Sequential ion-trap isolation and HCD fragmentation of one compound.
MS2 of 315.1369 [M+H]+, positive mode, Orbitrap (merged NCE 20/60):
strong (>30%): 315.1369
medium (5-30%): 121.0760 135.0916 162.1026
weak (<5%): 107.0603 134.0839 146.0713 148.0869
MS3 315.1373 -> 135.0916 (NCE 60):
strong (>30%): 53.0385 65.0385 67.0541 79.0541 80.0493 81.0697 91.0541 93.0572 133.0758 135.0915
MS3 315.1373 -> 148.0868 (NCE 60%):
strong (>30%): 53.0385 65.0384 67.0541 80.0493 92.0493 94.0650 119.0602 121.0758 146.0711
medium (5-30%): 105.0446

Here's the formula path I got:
C17H20ClN4+ -(C9H10ClN)-> C8H10N3+
Determine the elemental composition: C17H19ClN4. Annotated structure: c1ccc(Cl)cc1N1CCN(c2ncnc3c2CCC3)CC1. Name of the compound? 1-(3-chlorophenyl)-4-{5H,6H,7H-cyclopenta[d]pyrimidin-4-yl}piperazine.
